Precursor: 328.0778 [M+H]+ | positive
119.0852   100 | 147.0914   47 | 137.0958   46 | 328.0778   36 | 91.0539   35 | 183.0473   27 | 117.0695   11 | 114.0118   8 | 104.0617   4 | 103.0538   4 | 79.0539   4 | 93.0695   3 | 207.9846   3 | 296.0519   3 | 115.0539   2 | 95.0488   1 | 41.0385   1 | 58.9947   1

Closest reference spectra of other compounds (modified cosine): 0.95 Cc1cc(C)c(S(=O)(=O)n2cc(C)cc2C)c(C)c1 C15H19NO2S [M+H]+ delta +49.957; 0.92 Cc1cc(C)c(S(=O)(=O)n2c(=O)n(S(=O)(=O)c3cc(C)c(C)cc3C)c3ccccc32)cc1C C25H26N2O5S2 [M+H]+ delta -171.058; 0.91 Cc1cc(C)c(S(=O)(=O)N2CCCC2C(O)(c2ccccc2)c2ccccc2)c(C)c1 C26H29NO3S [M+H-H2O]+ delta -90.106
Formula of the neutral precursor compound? C13H17N3O3S2
Which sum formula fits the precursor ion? C13H18N3O3S2+
Interpreted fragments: 183.0473 C9H11O2S+; 119.0852 C9H11+; 117.0695 C9H9+
Compound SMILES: COCc1nnc(NS(=O)(=O)c2c(C)cc(C)cc2C)s1
Instrument: Orbitrap ID-X
Which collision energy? merged NCE 20/30/60
